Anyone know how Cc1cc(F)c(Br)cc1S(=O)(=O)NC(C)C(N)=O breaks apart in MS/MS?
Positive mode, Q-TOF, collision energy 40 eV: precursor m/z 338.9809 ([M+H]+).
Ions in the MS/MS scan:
strong (>30%): 186.956 [C7H5BrF+]
medium (5-30%): 108.038 [C7H5F+] 250.917 [C7H5BrFO2S+]
weak (<5%): 214.962
Collision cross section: 165.4
